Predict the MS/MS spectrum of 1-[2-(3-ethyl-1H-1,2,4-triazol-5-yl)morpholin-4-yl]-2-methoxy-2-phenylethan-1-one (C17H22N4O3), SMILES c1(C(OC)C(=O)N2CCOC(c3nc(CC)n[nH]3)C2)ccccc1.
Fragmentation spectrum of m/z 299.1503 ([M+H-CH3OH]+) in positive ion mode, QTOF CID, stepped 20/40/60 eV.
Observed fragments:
77.0390;5 C6H5+|91.0549;31 C7H7+|103.0550;6 C8H7+|104.0490;6 C7H6N+|105.0705;13 C8H9+|117.0577;4 C8H7N+|118.0651;5 C8H8N+|124.0875;28 C6H10N3+|174.0919;38 C11H12NO+|200.1193;16|271.1561;100 C15H19N4O+|299.1511;64 C16H19N4O2+
CCS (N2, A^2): 165.4
